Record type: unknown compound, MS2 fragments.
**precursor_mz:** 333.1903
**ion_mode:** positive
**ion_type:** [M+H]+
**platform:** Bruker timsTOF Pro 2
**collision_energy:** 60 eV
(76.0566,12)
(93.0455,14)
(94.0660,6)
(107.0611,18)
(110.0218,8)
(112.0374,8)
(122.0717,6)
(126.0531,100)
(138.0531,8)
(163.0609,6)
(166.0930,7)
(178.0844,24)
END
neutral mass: 332.1824
precursor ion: C15H24F3N4O+
fragments: 178.0844 C8H11F3N+, 138.0531 C5H7F3N+, 126.0531 C4H7F3N+, 112.0374 C3H5F3N+, 110.0218 C3H3F3N+
formula: C15H23F3N4O
rdbe: 5
groups: methoxy; tertiary amine; aniline nitrogen; piperidine; pyrimidine; trifluoromethyl
smiles: COCc1nc(C)cc(NCC2CCCN(CC(F)(F)F)C2)n1
